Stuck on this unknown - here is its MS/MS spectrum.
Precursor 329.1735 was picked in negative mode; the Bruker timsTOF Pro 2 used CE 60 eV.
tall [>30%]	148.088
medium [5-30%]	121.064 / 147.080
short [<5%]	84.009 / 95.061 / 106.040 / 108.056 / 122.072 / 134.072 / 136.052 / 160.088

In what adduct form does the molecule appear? [M-H]-
Suggest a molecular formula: C16H22N6O2
Structure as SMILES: Cc1cnn(C)c1C(=O)NCC1CCC(c2nc(C3CC3)n[nH]2)O1
